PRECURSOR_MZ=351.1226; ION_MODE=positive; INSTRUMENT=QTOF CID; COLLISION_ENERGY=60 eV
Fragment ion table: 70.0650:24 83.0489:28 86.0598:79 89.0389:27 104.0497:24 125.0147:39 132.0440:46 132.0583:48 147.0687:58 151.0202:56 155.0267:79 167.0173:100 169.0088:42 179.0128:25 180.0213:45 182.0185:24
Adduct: [M+H]+
Precursor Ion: C16H20ClN4O3+
Fragments: 125.0147 C7H6Cl+; 104.0497 C7H6N+; 89.0389 C7H5+; 86.0598 C4H8NO+; 83.0489 C5H7O+; 70.0650 C4H8N+
Diagnostic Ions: 125.0147 = chlorobenzyl
Formula: C16H19ClN4O3
Smiles: COc1cc(-c2cn(CC(=O)NC3CCOCC3)nn2)ccc1Cl
